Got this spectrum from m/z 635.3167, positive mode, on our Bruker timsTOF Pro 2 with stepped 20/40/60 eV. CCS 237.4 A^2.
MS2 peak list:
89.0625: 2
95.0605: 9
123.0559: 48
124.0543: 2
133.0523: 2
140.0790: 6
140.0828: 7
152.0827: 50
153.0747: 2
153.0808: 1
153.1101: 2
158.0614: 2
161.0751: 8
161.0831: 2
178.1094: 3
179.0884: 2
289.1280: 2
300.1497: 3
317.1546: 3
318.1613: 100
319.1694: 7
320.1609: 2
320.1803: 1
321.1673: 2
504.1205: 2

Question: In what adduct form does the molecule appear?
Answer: [2M+H]+
Question: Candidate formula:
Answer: C17H20FN3O2
Question: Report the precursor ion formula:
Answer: C34H41F2N6O4+
Question: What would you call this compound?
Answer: N-{[(2R,3S)-2-(4-fluorophenyl)oxolan-3-yl]methyl}-2-(5-methyl-1H-pyrazol-3-yl)acetamide
Question: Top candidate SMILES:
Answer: Cc1cc(CC(=O)NCC2CCOC2c2ccc(F)cc2)n[nH]1
